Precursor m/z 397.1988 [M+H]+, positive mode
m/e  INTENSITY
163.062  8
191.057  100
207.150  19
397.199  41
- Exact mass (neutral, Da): 396.1910
- Top-ranked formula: C20H24N6O3
- Major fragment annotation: 207.150 C12H19N2O+, 191.057 C8H7N4O2+, 163.062 C7H7N4O+
- Annotation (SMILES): COc1cccc(NC2CCN(C(=O)Cn3cnc4c(cnn4C)c3=O)CC2)c1
- MS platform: Bruker timsTOF Pro 2
- Collision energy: 20 eV
- CCS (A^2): 190.2
